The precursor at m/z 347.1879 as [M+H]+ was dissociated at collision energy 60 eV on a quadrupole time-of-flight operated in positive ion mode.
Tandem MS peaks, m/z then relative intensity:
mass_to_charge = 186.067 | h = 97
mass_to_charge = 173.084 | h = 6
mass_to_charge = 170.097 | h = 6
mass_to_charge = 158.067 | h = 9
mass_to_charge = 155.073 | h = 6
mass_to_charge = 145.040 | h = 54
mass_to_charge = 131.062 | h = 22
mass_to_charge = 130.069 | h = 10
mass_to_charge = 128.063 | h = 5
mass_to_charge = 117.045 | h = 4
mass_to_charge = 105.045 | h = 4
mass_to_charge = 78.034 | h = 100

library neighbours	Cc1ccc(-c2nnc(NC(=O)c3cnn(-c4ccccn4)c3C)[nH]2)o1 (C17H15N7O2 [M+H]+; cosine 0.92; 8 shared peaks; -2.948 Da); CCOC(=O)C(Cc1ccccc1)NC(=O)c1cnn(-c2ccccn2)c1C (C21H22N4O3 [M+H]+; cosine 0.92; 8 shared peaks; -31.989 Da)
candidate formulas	C21H22N4O (+3.6 ppm), C11H28FN4O5P (+7.2 ppm), C14H29ClF2N2O3 (-8.2 ppm); 42 CHNOPSFCl formulas within 10 ppm
formula	C21H22N4O
precursor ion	C21H23N4O+
fragments	186.067 C10H8N3O+; 145.040 C8H5N2O+; 78.034 C5H4N+
smiles	Cc1cc(C)c2c(c1)CCN(C(=O)c1cnn(-c3ccccn3)c1C)C2
name	6,8-dimethyl-2-[5-methyl-1-(pyridin-2-yl)-1H-pyrazole-4-carbonyl]-1,2,3,4-tetrahydroisoquinoline
